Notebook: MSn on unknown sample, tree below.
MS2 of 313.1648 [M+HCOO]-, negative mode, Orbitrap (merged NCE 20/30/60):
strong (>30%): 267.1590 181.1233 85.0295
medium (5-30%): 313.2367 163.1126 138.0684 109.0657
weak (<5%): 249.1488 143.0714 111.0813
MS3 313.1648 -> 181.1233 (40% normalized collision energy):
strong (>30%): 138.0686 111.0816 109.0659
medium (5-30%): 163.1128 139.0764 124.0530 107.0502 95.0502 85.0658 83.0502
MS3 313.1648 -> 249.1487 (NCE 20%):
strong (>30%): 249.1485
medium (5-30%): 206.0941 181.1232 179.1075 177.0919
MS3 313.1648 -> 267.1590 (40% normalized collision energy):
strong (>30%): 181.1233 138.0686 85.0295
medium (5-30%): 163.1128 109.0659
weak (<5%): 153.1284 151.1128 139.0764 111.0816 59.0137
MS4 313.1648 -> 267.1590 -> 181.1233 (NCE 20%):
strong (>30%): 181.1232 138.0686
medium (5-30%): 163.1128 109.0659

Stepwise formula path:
C16H25O6- -(C5H8O4)-> C11H17O2-
C16H25O6- -(CH4O3)-> C15H21O3-
C16H25O6- -(CH2O2)-> C15H23O4- -(C4H6O2)-> C11H17O2-
- Molecular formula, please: C15H24O4
- Predicted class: Monoterpenoids
- Exam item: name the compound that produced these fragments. Acoric acid
- Candidate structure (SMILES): CC(C)C(=O)C1(C(C)CC(=O)O)CCC(C)C(=O)C1
